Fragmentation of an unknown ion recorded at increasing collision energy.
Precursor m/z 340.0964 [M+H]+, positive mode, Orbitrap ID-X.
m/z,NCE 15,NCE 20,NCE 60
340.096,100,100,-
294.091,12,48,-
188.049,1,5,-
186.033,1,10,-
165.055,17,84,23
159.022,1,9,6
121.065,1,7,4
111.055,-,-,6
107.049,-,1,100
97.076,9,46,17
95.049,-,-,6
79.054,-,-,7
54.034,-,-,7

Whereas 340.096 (C14H18N3O5S+) is the most intense fragment under gentle conditions, 107.049 (C7H7O+) prevails under harsh ones.
Q: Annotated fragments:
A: 294.091 C13H16N3O3S+; 186.033 C6H8N3O2S+; 165.055 C9H9O3+; 107.049 C7H7O+; 97.076 C5H9N2+
Q: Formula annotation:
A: C14H17N3O5S
Q: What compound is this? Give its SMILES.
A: C(=O)(O)COc1cccc(CNS(=O)(=O)c2c(C)cnn2C)c1
